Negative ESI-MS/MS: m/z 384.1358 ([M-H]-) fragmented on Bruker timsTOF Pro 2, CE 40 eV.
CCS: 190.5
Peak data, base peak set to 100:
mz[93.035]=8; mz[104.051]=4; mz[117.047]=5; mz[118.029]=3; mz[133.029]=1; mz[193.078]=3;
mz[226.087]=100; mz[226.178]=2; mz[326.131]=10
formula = C23H19N3O3
smiles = N#Cc1ccccc1NC(=O)COc1cccc(C(=O)NCc2ccccc2)c1
name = N-benzyl-3-{[(2-cyanophenyl)carbamoyl]methoxy}benzamide
